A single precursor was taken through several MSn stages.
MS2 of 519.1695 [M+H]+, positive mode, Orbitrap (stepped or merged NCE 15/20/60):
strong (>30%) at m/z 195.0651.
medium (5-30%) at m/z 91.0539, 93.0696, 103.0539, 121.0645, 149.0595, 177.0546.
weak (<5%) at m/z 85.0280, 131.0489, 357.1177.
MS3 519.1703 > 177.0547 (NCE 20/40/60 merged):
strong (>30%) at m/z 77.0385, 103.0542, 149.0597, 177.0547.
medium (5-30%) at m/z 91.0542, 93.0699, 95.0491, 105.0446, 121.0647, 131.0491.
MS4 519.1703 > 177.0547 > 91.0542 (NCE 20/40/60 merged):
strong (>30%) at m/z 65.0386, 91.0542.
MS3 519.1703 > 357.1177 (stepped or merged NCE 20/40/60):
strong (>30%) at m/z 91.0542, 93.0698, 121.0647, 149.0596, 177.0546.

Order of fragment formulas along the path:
C22H31O14+ -(C12H22O11)-> C10H9O3+ -(C3H2O3)-> C7H7+
C22H31O14+ -(C6H10O5)-> C16H21O9+
Q: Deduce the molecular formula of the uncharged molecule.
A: C22H30O14
Q: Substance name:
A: 6'-O-beta-D-Glucosylgentiopicroside
Q: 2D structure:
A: O1CC=C2C(=COC(OC3OC(COC4OC(CO)C(O)C(O)C4O)C(O)C(O)C3O)C2C=C)C1=O
